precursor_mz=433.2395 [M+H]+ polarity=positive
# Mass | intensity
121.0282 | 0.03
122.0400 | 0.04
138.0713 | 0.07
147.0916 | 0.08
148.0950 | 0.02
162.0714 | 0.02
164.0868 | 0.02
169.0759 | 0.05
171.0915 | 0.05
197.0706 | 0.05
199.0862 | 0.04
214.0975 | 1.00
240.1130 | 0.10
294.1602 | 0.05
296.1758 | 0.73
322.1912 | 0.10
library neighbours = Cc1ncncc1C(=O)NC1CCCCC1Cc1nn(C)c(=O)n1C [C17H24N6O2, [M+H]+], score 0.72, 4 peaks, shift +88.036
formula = C26H29FN4O
fragments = 322.1912 C20H24N3O+; 296.1758 C18H22N3O+; 214.0975 C12H12N3O+
rdbe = 14
smiles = O=C(NC1CCCCC1)c1ccc2ccnc(N3CCN(c4ccccc4F)CC3)c2c1
instrument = Orbitrap ID-X
collision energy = 60% (normalized)
